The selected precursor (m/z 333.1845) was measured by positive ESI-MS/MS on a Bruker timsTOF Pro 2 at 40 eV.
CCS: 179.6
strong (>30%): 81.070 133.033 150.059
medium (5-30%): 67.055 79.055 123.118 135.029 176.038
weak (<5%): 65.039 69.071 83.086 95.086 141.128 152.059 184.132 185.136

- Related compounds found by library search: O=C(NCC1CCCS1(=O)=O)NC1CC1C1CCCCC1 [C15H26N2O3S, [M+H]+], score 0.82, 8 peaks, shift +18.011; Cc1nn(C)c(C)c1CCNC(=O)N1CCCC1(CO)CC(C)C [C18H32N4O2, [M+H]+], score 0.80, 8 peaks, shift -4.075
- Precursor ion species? [M+H]+
- Neutral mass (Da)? 332.1770
- Composition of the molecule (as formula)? C15H28N2O4S
- Major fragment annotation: 176.038 C6H10NO3S+; 150.059 C5H12NO2S+; 133.033 C5H9O2S+; 123.118 C9H15+; 81.070 C6H9+
- Deduced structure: CC(CO)(NC(=O)NCC1CCS(=O)(=O)C1)C1CCCCC1
